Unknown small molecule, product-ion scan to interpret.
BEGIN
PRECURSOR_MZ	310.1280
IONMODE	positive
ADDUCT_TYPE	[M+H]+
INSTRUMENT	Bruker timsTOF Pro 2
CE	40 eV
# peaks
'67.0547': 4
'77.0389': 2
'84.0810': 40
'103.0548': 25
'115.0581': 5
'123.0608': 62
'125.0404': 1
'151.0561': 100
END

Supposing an [M+H]+ ion, M works out to 310.1280 - 1.0073 = 309.1207 Da.
Mass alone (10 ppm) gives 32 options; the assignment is C16H20FNO2S, error +2.7 ppm, RDBE 7.
Peak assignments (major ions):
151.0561 C9H8FO+, loss of C7H13NOS
123.0608 C8H8F+, loss of C8H13NO2S
115.0581 C6H11S+, loss of C10H10FNO2
84.0810 C5H10N+, loss of C11H11FO2S
67.0547 C5H7+, loss of C11H14FNO2S
Cleavage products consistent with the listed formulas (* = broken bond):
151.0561 *C1COc2cc(F)ccc2C1
115.0581 *CC1(SC)CCC1
84.0810 *NCC1(*)CCC1
67.0547 *CC1(*)CCC1
Our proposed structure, CSC1(CNC(=O)C2COc3cc(F)ccc3C2)CCC1, matches the formula C16H20FNO2S.
